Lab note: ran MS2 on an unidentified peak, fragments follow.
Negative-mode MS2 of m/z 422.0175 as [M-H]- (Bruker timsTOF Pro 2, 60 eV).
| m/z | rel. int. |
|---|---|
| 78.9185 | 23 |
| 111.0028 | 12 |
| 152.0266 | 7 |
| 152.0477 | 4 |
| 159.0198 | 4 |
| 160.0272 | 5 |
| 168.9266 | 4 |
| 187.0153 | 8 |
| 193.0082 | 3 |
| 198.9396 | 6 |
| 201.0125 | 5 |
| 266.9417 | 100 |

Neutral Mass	423.0252
Precursor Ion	C17H17BrN3O3S-
Fragments	201.0125 C10H5N2OS-; 198.9396 C7H4BrO2-; 111.0028 C4H3N2S-; 78.9185 Br-
Diagnostic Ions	78.9185 = bromide
Formula	C17H18BrN3O3S
Smiles	c1(C(=O)Nc2nc(CN3CCCCC3)cs2)cc(Br)c2c(c1)OCO2
